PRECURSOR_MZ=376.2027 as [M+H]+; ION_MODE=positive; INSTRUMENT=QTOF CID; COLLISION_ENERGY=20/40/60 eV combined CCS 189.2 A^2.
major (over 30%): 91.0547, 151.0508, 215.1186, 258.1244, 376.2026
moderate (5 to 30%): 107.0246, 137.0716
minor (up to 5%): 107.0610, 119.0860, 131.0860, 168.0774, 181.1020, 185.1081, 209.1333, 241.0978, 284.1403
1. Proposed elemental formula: C23H25N3O2
2. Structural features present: amide, benzene ring, imidazole
3. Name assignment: N-benzyl-N-(1-phenylpropan-2-yl)-5H,6H,8H-imidazo[2,1-c][1,4]oxazine-2-carboxamide
4. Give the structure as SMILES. CC(Cc1ccccc1)N(Cc1ccccc1)C(=O)c1cn2c(n1)COCC2
